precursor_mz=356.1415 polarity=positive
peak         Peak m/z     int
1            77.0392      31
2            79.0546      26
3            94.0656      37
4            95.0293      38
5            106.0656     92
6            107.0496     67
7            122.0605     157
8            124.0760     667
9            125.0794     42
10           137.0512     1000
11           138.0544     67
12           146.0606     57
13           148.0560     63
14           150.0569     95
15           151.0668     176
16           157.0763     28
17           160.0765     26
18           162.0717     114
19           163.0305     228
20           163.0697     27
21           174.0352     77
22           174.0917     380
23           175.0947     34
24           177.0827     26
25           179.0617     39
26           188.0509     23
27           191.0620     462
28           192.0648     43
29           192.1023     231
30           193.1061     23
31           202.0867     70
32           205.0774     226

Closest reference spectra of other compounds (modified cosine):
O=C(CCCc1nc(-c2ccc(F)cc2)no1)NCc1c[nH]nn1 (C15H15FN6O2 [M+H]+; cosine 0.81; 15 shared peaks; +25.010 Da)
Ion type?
[M+H]+
Elemental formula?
C19H18FN3O3
Determine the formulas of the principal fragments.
192.1023 C11H14NO2+; 191.0620 C10H8FN2O+; 174.0917 C11H12NO+; 137.0512 C7H6FN2+; 124.0760 C7H10NO+
Unsaturation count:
12
Substructures:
amide; phenol; benzene ring; aryl fluoride
Propose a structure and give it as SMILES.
Cc1ccc(NC(=O)CCCc2nc(-c3ccc(F)cc3)no2)c(O)c1
Which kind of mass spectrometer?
Bruker timsTOF Pro 2
Collision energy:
40 eV
CCS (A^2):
186.6
